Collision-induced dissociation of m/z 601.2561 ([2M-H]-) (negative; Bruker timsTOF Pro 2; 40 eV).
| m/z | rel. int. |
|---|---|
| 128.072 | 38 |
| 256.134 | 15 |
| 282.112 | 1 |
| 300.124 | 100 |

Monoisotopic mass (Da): 301.1314. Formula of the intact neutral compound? C17H19NO4. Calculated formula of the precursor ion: C34H37N2O8-. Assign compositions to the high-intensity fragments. 300.124 C17H18NO4-; 256.134 C16H18NO2-; 128.072 C6H10NO2-. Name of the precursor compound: 1-[3-(1-benzofuran-2-yl)propanoyl]piperidine-2-carboxylic acid. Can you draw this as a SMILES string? O=C(O)C1CCCCN1C(=O)CCc1cc2ccccc2o1.
